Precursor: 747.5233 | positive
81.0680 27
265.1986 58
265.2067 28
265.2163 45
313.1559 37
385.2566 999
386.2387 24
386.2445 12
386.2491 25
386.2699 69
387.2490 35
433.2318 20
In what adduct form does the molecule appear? [2M+Na]+
Monoisotopic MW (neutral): 362.2682
Molecular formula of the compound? C20H34N4O2
Precursor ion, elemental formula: C40H68N8NaO4+
Compound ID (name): rac-N-[(3R,4S)-1-(3,3-dimethylbutanoyl)-4-(1-methyl-1H-pyrazol-4-yl)pyrrolidin-3-yl]-3,3-dimethylbutanamide
2D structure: Cn1cc(C2CN(C(=O)CC(C)(C)C)CC2NC(=O)CC(C)(C)C)cn1
Which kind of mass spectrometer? Bruker timsTOF Pro 2
Energy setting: 60 eV
Collision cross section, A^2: 287.7
